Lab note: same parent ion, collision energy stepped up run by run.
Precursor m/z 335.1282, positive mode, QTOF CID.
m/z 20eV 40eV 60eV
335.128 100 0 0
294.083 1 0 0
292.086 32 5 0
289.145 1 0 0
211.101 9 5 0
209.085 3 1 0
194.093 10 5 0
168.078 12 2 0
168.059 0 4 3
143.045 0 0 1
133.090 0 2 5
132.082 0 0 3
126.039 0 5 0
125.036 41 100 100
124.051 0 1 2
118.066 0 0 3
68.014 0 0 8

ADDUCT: [M+H]+
FRAGMENTS: 292.086 C14H15ClN3O2+, 168.078 C7H10N3O2+
FORMULA: C16H19ClN4O2
SMILES: Cc1c(Cl)cccc1N1CCN(C(=O)c2cc(O)n(C)n2)CC1
